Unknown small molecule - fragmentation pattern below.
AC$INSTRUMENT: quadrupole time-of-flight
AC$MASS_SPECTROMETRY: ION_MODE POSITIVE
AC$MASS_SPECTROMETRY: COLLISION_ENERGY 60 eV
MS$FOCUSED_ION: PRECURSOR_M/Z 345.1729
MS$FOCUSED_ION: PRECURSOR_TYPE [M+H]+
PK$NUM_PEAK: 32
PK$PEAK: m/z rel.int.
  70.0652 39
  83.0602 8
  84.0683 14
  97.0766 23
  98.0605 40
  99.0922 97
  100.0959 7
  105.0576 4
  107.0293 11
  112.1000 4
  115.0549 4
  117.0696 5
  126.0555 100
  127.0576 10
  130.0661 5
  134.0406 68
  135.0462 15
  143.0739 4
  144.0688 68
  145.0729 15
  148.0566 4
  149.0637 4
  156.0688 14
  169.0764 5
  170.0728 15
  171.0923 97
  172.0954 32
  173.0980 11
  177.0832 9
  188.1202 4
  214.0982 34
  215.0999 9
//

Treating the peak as [M+H]+ leaves a neutral of 345.1729 - 1.0073 = 344.1656 Da.
54 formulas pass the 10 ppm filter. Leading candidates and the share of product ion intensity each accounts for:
C19H25N2O2P +0.8 ppm, 79%
C15H22F2N4O3 -1.1 ppm, 80%
C9H23F2N8O2P +1.9 ppm, 82%
C18H21FN4O2 +2.2 ppm, 96%
C11H18F2N10O +6.7 ppm, 81%
Assigned: C18H21FN4O2; ppm error +2.2; rings + double bonds 10.
Fragment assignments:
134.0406 C8H5FN+, loss of C10H17N3O2
126.0555 C6H8NO2+, loss of C12H14FN3
99.0922 C5H11N2+, loss of C13H11FN2O2
98.0605 C5H8NO+, loss of C13H14FN3O
97.0766 C5H9N2+, loss of C13H13FN2O2
84.0683 C4H8N2+, loss of C14H14FN2O2
70.0652 C4H8N+, loss of C14H14FN3O2; pyrrolinium (proline/pyrrolidine immonium)
Interpreted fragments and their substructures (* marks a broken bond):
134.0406 *Cc1cc(F)ccc1C#N
126.0555 *CCN1C(=O)CCC1=O
84.0683 *N1CCN(*)CC1
Thus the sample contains 2-({4-[2-(2,5-dioxopyrrolidin-1-yl)ethyl]piperazin-1-yl}methyl)-4-fluorobenzonitrile (C18H21FN4O2), drawn as N#Cc1ccc(F)cc1CN1CCN(CCN2C(=O)CCC2=O)CC1.
